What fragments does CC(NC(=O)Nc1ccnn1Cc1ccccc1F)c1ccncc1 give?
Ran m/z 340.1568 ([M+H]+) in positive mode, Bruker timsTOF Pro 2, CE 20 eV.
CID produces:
abundant (over 30%):
149.071	192.094	340.157
less abundant (5 to 30%):
109.045	257.108
Collision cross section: 180.3
